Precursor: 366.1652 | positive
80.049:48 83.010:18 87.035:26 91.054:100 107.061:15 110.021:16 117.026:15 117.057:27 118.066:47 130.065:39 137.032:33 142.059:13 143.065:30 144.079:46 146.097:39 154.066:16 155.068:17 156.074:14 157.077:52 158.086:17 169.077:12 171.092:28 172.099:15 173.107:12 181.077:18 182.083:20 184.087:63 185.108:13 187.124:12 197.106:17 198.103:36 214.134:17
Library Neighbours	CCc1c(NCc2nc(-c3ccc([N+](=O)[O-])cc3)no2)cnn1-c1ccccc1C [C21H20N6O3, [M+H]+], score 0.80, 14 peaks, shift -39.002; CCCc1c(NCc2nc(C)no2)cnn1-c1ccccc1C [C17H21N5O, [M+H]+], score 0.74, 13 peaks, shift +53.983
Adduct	[M+H]+
Neutral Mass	365.1576
Formula	C16H18F3N7
Fragments	184.087 C11H10N3+; 157.077 C10H9N2+; 91.054 C7H7+
Groups	benzene ring, pyrazole, trifluoromethyl
Smiles	CCc1c(NCc2nnnn2CC(F)(F)F)cnn1-c1ccccc1C
Name	5-ethyl-1-(2-methylphenyl)-N-{[1-(2,2,2-trifluoroethyl)-1H-1,2,3,4-tetrazol-5-yl]methyl}-1H-pyrazol-4-amine
Instrument	Bruker timsTOF Pro 2
Collision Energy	60 eV
Ccs	180.3
